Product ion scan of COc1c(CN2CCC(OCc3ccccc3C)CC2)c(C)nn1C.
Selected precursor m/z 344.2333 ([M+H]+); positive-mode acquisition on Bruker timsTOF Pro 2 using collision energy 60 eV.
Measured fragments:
**abundant [>30%]** 95.0607 [C5H7N2+], 123.0557 [C6H7N2O+], 124.0634 [C6H8N2O+], 139.0869 [C7H11N2O+]
**less abundant [5-30%]** 96.0449 [C5H6NO+], 96.0692 [C5H8N2+]
**low abundance [<5%]** 81.0445 [C4H5N2+], 82.0651 [C5H8N+]
CCS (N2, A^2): 189.3
